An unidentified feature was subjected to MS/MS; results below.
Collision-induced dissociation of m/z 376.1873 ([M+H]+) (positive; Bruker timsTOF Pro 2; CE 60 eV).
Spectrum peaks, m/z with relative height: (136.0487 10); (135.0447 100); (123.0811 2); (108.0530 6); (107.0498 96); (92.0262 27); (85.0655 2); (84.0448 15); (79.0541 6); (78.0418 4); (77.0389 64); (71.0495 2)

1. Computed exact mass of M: 375.1794
2. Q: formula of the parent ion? C19H26N3O5+
3. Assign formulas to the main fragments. 135.0447 C8H7O2+, 107.0498 C7H7O+, 84.0448 C4H6NO+, 79.0541 C6H7+, 77.0389 C6H5+
4. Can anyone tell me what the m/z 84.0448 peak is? C4H6NO+
5. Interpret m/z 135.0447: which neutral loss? C11H19N3O3
6. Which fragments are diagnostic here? 135.0447 = methylenedioxybenzyl or methoxybenzoyl; 77.0389 = phenyl
7. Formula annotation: C19H25N3O5
8. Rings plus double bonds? 9
9. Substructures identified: amide; lactam; methoxy; benzene ring
10. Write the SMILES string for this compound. COc1cccc(C(=O)NCC(=O)NC2CCC(=O)NC2C2CCCO2)c1
